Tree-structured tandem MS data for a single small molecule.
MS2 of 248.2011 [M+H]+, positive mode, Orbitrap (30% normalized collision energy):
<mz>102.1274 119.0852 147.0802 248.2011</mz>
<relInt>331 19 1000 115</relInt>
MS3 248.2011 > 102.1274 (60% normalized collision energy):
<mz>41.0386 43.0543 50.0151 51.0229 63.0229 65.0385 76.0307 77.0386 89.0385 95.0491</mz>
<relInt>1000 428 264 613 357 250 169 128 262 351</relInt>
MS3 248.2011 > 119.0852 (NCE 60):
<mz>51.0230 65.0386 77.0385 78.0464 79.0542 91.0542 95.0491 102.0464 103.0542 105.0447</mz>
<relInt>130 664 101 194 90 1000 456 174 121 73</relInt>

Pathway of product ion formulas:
C16H26NO+ -(C10H10O)-> C6H16N+
C16H26NO+ -(C7H15NO)-> C9H11+
FORMULA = C16H25NO
NAME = 8-OH-Dpat
SMILES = C1CC(N(CCC)CCC)Cc2c(O)cccc21
